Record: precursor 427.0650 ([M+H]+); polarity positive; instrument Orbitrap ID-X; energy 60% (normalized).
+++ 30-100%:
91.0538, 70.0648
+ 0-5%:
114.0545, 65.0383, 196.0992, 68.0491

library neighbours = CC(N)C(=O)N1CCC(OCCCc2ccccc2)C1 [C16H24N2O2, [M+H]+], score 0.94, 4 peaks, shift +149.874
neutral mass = 426.0579
formula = C21H19BrN2O3
fragments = 114.0545 C5H8NO2+; 91.0538 C7H7+; 70.0648 C4H8N+
rdbe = 13
name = benzyl 2-(5-bromo-1H-indole-3-carbonyl)pyrrolidine-1-carboxylate
smiles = O=C(c1c[nH]c2ccc(Br)cc12)C1CCCN1C(=O)OCc1ccccc1
